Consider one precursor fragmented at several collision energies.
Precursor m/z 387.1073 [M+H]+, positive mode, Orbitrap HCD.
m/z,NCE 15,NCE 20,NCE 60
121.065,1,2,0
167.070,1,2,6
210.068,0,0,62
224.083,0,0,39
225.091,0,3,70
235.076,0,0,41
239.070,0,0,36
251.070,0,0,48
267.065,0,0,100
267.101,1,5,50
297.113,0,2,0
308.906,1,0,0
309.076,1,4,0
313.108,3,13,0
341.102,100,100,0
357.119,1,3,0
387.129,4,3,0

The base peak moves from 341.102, C19H17O6+, at the lowest energy to 267.065, C16H11O4+, at the highest.
Q: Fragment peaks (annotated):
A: 341.102 C19H17O6+; 313.108 C18H17O5+; 267.101 C17H15O3+; 267.065 C16H11O4+; 251.070 C16H11O3+; 239.070 C15H11O3+; 235.076 C16H11O2+; 225.091 C15H13O2+
Q: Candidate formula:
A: C20H18O8
Q: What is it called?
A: Terphenolide
Q: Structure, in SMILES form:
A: COc1cc(-c2ccc(O)cc2)c(OC)c(O)c1C1=CC(=O)OC1CC(=O)O
